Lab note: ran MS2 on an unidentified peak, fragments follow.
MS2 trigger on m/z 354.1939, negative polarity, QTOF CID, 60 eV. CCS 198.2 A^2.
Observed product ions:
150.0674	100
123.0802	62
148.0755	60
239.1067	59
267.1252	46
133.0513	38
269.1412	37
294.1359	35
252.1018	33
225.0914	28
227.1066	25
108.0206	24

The [M-H]- assignment implies a neutral mass of 354.1939 + 1.0073 = 355.2012 Da.
Filtering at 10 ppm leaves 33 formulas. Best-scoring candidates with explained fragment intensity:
C19H25N5O2 +1.0 ppm, 100%
C14H26ClN9 +3.4 ppm, 100%
C17H24F3N5 +7.9 ppm, 100%
Tie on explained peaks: C19H25N5O2 vs C14H26ClN9. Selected C19H25N5O2 at +1.0 ppm, RDBE 10.
Peak-by-peak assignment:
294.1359 C16H16N5O-, loss of C3H8O
269.1412 C15H17N4O-, loss of C4H7NO
267.1252 C15H15N4O-, loss of C4H9NO
150.0674 C7H8N3O-, loss of C12H16N2O
148.0755 C9H10NO-, loss of C10H14N4O
133.0513 C6H5N4-, loss of C13H19NO2
108.0206 C4H2N3O-, loss of C15H22N2O
Verdict: CC(C)c1n[nH]c(C(N)=O)c1NC(=O)c1ccc(CN(C)CC=C)cc1 (formula C19H25N5O2).
